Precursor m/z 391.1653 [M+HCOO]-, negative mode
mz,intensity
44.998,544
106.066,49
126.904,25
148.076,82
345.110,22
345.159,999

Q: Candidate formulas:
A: C12H20F2N8O2 (-1.8 ppm), C22H22N2O2 (-3.0 ppm), C15H27N2O5P (+3.9 ppm); 26 CHNOPSFCl formulas within 5 ppm
Q: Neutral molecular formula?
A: C22H22N2O2
Q: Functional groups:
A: amide; benzene ring
Q: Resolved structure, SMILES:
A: CC(NC(=O)c1cc(NC(C)=O)ccc1C)c1cccc2ccccc12
Q: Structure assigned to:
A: PLpro inhibitor
Q: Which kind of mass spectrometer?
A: Orbitrap ID-X
Q: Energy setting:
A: merged NCE 15/20/60
